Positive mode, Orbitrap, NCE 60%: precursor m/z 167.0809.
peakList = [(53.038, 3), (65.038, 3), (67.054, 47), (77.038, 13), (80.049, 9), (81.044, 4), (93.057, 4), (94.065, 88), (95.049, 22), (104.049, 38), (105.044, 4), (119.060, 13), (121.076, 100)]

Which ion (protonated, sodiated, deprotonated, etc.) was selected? [M+H]+. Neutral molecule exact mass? 166.0742. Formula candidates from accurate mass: C8H10N2O2 (-3.6 ppm). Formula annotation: C8H10N2O2. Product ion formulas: 121.076 C7H9N2+; 119.060 C7H7N2+; 104.049 C7H6N+; 94.065 C6H8N+; 67.054 C5H7+. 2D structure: O=C(O)C1CCCc2[nH]cnc21.
